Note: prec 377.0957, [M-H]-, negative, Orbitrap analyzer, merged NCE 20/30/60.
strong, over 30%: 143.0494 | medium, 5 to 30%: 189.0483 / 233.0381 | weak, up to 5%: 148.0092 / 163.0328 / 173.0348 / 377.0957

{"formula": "C21H18N2O3S", "smiles": "O=C(O)Cn1c(SCCOc2cccc3ccccc23)nc2ccccc21"}
